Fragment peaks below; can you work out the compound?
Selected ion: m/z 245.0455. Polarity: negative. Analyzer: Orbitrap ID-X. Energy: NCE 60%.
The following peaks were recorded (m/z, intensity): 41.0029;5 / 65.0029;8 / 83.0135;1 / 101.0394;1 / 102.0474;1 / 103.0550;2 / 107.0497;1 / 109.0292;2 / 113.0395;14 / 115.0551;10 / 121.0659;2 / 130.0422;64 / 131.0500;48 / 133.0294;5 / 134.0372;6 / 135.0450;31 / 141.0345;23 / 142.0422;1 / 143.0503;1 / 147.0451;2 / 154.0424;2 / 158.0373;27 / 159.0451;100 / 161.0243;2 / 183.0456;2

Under [M-H]-, neutral M equals 245.0455 + 1.0073 = 246.0528 Da.
We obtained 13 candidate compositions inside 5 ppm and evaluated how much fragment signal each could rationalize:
C13H10O5 -0.2 ppm, 99%
C11H12F2O2S +0.7 ppm, 92%
C5H12ClFN4O4 -1.4 ppm, 68%
C6H16ClN2O4P -3.4 ppm, 57%
C7H11N4O4P +4.0 ppm, 73%
Formula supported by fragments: C13H10O5, -0.2 ppm, RDBE 9.
Main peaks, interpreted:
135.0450 C8H7O2-, loss of C5H2O3
134.0372 C8H6O2-, loss of C5H3O3
133.0294 C8H5O2-, loss of C5H4O3
65.0029 C4HO-, loss of C9H8O4
Interpreted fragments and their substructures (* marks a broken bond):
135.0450 *C=Cc1ccc(O)c(O)c1
134.0372 *C=Cc1ccc(O)c(O)c1
133.0294 *C=Cc1ccc(O)c(O)c1
State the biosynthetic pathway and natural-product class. Shikimates and Phenylpropanoids; Styrylpyrones; Kavalactones and derivatives
Source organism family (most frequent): Hymenochaetaceae
The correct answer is hispidin, C13H10O5, SMILES O=c1cc(O)cc(C=Cc2ccc(O)c(O)c2)o1.
